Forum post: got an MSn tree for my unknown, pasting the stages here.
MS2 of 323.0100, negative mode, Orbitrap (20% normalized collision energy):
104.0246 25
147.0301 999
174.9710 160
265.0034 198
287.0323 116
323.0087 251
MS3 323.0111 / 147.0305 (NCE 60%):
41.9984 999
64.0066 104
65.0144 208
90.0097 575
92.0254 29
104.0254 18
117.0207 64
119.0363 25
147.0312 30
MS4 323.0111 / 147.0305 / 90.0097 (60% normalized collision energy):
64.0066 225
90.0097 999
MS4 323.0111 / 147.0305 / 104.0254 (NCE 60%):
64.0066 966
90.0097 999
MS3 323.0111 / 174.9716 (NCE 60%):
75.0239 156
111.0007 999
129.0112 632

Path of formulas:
C13H9Cl2N4O2-, minus C7H6Cl2O gives C6H3N4O-, minus C2H3NO gives C4N3-
C13H9Cl2N4O2-, minus C7H6Cl2O gives C6H3N4O-, minus CHNO gives C5H2N3-
C13H9Cl2N4O2-, minus C6H4N4O gives C7H5Cl2O-
Question: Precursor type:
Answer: [M-H]-
Question: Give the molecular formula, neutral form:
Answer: C13H10Cl2N4O2
Question: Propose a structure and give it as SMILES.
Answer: Cc1cc(Cl)cc(Cl)c1OCC(=O)Nc1[nH]ncc1C#N
Question: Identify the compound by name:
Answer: N-(4-cyano-1H-pyrazol-5-yl)-2-(2,4-dichloro-6-methylphenoxy)acetamide
